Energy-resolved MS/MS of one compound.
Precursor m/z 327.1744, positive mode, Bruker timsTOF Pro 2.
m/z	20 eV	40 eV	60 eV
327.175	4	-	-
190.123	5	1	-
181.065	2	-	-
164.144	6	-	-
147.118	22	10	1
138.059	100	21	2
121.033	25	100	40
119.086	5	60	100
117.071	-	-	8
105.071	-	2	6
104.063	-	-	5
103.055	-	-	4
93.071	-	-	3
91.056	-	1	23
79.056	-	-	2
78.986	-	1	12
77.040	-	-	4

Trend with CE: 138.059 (C4H12NO2S+) dominant early, 119.086 (C9H11+) dominant late.
- How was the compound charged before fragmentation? [M+H]+
- Identify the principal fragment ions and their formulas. 147.118 C11H15+; 138.059 C4H12NO2S+; 121.033 C4H9O2S+; 119.086 C9H11+; 91.056 C7H7+; 78.986 CH3O2S+
- Which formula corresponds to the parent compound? C16H26N2O3S
- Connectivity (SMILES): Cc1cc(C)cc(CC(C)NC(=O)NCCCS(C)(=O)=O)c1
